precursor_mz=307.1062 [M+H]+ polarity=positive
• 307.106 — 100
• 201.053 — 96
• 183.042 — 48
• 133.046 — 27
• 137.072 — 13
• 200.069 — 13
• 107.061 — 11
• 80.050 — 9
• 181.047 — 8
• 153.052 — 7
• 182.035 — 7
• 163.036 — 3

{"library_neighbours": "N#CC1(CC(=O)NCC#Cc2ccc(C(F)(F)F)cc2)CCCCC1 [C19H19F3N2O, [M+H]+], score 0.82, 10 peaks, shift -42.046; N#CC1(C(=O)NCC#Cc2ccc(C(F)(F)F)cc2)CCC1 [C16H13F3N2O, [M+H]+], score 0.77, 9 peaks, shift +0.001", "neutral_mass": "306.0980", "candidate_formulas": "C16H13F3N2O (+3.0 ppm), C8H17F3N4O3S (+5.2 ppm), C9H16FN6O3P (-5.3 ppm); 50 CHNOPSFCl formulas within 10 ppm", "formula": "C16H13F3N2O", "smiles": "N#CC1(CC(=O)NCC#Cc2ccc(C(F)(F)F)cc2)CC1", "instrument": "Bruker timsTOF Pro 2", "collision_energy": "stepped 20/40/60 eV", "ccs": "173.6"}
